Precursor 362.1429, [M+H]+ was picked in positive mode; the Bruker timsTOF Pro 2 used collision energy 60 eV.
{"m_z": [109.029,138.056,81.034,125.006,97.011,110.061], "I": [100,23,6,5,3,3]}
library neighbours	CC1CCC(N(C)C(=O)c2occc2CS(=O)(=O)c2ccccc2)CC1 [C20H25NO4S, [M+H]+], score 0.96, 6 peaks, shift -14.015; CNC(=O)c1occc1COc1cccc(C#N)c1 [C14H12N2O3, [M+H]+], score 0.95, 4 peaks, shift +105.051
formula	C19H23NO4S
name	3-[(benzenesulfonyl)methyl]-N-cyclohexyl-N-methylfuran-2-carboxamide
smiles	CN(C(=O)c1occc1CS(=O)(=O)c1ccccc1)C1CCCCC1
